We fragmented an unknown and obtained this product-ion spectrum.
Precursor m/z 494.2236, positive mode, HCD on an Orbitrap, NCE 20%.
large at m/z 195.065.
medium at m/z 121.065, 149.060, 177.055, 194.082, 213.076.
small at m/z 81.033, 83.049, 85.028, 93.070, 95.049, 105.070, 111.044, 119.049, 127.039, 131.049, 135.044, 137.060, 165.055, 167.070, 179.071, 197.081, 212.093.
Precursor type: [M+NH4]+
From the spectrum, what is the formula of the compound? C21H32O12
Assigned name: Kanokoside A
Annotated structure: CC(C)CC(=O)OC1OC=C(COC2OC(CO)C(O)C(O)C2O)C2C3OC3C(O)(CO)C12
